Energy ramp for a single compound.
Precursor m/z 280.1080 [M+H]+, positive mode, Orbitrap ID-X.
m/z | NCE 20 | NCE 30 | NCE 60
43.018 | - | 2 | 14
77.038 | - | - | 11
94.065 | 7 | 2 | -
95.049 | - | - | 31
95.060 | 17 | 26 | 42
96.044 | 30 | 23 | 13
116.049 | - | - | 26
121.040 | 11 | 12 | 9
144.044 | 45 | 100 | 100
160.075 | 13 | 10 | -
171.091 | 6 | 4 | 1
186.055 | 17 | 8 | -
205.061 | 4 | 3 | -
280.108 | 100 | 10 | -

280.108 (C16H14N3O2+) is most intense at low collision energy but is overtaken by 144.044 (C9H6NO+) at high collision energy.
fragments: 186.055 C11H8NO2+; 160.075 C10H10NO+; 144.044 C9H6NO+; 121.040 C6H5N2O+; 116.049 C8H6N+; 95.060 C5H7N2+; 77.038 C6H5+
formula: C16H13N3O2
smiles: Cc1onc(-c2ccccc2)c1C(=O)Nc1ccncc1
